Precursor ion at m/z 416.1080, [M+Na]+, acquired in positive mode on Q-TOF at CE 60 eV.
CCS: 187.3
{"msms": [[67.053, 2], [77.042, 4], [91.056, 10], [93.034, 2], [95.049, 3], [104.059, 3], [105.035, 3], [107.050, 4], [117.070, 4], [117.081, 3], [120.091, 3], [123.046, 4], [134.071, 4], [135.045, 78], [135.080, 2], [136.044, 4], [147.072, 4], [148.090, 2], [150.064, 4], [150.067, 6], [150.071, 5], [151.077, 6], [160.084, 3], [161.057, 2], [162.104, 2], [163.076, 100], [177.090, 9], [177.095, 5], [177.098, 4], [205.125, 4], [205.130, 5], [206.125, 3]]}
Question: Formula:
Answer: C18H23N3O3S2
Question: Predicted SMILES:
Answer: Cc1nnc(SCC(=O)NC(c2ccc3c(c2)OCCCO3)C(C)C)s1
